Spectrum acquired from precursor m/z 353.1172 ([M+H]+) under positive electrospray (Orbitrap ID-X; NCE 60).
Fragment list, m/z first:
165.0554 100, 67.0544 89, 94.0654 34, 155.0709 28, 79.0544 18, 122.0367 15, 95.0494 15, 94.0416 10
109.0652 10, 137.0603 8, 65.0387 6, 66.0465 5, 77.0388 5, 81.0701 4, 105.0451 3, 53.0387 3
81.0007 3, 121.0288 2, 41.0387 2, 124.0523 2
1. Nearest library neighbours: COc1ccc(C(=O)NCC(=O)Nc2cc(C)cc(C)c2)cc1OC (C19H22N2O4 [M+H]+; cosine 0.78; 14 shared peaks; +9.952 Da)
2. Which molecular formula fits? C16H20N2O5S
3. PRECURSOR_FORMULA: C16H21N2O5S+
4. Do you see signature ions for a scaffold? 77.0388 = phenyl
5. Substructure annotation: sulfone, methoxy, benzene ring
6. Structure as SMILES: COc1ccc(-c2nc(C3(S(C)(=O)=O)CCCC3)no2)cc1OC
